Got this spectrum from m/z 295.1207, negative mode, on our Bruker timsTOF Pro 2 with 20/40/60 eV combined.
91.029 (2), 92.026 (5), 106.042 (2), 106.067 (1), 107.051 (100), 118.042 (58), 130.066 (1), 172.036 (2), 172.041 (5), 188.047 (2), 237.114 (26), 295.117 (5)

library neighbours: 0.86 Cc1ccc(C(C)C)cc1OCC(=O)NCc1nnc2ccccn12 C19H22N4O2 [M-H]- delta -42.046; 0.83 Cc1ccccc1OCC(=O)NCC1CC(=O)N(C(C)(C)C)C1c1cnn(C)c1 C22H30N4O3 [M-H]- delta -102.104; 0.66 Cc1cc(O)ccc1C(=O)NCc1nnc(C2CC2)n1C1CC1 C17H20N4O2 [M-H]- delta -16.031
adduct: [M-H]-
neutral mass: 296.1273
formula: C16H16N4O2
fragments: 237.114 C14H13N4-, 118.042 C6H4N3-, 107.051 C7H7O-
rdbe: 11
smiles: Cc1cccc(OCC(=O)NCc2nnc3ccccn23)c1
